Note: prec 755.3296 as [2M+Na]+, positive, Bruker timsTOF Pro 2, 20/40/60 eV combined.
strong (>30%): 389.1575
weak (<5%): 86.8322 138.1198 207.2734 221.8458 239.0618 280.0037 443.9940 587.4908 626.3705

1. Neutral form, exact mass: 366.1692
2. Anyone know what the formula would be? C20H22N4O3
